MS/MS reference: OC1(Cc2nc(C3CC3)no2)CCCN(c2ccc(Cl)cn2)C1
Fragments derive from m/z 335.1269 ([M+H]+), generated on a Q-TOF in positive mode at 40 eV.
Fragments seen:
111.9956 <0.05> (C5H3ClN+); 129.0221 <0.06> (C5H6ClN2+); 141.0218 <0.33> (C6H6ClN2+); 167.0378 <0.07> (C8H8ClN2+); 179.0374 <0.05> (C9H8ClN2+); 181.0532 <0.10> (C9H10ClN2+); 193.0521 <0.05> (C10H10ClN2+); 194.0513 <0.07>; 195.0652 <0.06>; 205.0533 <0.12> (C11H10ClN2+); 207.0689 <1.00> (C11H12ClN2+); 222.0796 <0.36>; 233.0485 <0.06>
